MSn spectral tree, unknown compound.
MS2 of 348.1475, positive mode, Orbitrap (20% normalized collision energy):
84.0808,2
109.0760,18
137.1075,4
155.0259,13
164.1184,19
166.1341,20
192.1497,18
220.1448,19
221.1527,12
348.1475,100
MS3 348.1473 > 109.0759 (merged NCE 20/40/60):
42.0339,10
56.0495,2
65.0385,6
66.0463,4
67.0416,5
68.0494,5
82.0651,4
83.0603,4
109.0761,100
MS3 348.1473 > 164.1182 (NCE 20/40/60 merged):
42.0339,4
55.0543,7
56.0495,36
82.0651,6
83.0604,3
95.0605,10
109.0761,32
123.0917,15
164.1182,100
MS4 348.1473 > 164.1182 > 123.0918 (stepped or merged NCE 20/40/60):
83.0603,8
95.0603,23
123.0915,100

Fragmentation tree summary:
C18H23ClN3O2+ -(C12H14ClNO2)-> C6H9N2+
C18H23ClN3O2+ -(C9H9ClO2)-> C9H14N3+ -(C2H3N)-> C7H11N2+
{"adduct": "[M+H]+", "formula": "C18H22ClN3O2", "smiles": "C(C)(Oc1ccccc1Cl)C(=O)N1CCC(c2ccnn2C)CC1"}
